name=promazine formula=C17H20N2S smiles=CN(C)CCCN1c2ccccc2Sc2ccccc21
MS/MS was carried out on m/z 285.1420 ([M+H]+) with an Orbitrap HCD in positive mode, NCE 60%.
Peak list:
pico m/z 58.065, int. 100
pico m/z 86.096, int. 44
pico m/z 180.081, int. 8
pico m/z 212.053, int. 4
pico m/z 199.045, int. 2
